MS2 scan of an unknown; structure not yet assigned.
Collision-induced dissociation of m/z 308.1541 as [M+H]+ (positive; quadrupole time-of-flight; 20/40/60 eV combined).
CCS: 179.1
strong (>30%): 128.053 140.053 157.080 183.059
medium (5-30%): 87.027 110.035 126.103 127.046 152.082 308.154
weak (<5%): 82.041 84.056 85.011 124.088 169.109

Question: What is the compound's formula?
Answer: C14H21N5OS
Question: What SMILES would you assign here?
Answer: Cc1nc(CCNC(=O)Nc2cnn(C(C)C)c2)sc1C
